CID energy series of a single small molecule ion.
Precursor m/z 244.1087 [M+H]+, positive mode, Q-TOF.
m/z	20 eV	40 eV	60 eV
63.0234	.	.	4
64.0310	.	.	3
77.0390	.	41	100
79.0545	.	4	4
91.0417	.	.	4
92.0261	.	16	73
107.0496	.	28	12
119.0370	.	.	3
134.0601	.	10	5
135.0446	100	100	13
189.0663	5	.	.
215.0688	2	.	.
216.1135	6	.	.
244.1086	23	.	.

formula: C13H13N3O2
smiles: CCNc1oc(-c2ccc(OC)cc2)nc1C#N
